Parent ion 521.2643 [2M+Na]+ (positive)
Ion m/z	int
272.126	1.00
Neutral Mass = 249.1365
Formula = C14H19NO3
Fragments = 272.126 C14H19NNaO3+
Instrument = Bruker timsTOF Pro 2
Collision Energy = 20 eV
Ccs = 228.0
